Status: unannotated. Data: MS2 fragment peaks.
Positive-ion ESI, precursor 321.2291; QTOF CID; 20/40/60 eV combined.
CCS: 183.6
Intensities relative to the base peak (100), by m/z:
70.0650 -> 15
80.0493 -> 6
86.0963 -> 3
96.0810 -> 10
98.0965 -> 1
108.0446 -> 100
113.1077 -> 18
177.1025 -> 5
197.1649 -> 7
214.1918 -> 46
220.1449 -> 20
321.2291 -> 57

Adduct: [M+H]+
Formula: C17H28N4O2
Smiles: O=C(CN1CCC(NC(=O)c2c[nH]cc2C)CC1)N(CC)CC
